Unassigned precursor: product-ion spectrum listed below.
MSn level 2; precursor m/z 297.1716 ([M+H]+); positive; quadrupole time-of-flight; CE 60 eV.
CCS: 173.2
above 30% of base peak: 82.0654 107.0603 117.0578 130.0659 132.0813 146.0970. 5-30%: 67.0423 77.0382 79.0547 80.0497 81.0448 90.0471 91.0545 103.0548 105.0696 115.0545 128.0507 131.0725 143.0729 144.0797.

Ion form [M+H]+; neutral M computed as 297.1716 - 1.0073 = 296.1643.
Accurate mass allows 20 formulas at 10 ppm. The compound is C17H20N4O (+2.1 ppm, 10 rings plus double bonds).
With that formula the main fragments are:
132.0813 C9H10N+, loss of C8H11N3O
130.0659 C9H8N+, loss of C8H13N3O
117.0578 C8H7N+, loss of C9H14N3O
107.0603 C6H7N2+, loss of C11H14N2O
82.0654 C5H8N+, loss of C12H13N3O
What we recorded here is 1-(2,3-dihydro-1H-indol-1-yl)-2-[3-(1H-pyrazol-1-yl)azetidin-1-yl]propan-1-one, with formula C17H20N4O and SMILES CC(C(=O)N1CCc2ccccc21)N1CC(n2cccn2)C1.
